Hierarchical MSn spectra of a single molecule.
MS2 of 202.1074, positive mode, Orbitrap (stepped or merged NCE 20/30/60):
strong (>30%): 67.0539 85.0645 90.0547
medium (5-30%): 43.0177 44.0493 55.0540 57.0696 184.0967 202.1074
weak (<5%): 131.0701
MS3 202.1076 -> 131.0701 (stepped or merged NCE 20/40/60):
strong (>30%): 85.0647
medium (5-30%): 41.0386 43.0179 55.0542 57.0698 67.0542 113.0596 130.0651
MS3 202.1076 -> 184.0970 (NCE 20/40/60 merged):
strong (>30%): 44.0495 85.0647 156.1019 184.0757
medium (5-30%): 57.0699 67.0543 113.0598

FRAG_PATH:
C9H16NO4+ -(H2O)-> C9H14NO3+
Fragmented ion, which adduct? [M+H]+. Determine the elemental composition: C9H15NO4. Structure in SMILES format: CC(NC(=O)C1CCOCC1)C(=O)O.
